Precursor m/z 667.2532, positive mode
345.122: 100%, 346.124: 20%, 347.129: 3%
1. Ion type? [2M+Na]+
2. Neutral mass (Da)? 322.1317
3. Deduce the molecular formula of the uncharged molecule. C19H18N2O3
4. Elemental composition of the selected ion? C38H36N4NaO6+
5. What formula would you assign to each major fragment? 345.122 C19H18N2NaO3+
6. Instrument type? Bruker timsTOF Pro 2
7. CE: 20 eV
8. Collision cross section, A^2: 249.2
